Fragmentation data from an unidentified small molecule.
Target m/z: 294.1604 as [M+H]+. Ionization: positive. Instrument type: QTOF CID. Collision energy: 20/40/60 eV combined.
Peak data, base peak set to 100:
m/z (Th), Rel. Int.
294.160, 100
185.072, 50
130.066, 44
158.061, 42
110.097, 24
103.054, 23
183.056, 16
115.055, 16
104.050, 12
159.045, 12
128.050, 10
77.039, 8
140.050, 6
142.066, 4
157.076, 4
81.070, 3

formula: C18H19N3O
smiles: O=C(c1cncnc1-c1ccccc1)N1CCC(C2CC2)C1
